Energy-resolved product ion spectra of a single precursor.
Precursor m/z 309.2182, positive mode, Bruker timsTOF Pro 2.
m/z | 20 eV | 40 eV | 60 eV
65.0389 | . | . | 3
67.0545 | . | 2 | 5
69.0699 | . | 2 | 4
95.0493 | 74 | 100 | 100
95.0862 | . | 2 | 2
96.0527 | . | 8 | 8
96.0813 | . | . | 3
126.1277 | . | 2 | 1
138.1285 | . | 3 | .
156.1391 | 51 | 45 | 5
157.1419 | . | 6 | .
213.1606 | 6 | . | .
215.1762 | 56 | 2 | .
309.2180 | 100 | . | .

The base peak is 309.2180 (C17H29N2O3+) when the collision energy is low and 95.0493 (C6H7O+) when it is high.
adduct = [M+H]+
formula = C17H28N2O3
smiles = CCCC1(CO)CCN(CC(=O)N(C)Cc2ccc(C)o2)C1
name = 2-[3-(hydroxymethyl)-3-propylpyrrolidin-1-yl]-N-methyl-N-[(5-methylfuran-2-yl)methyl]acetamide
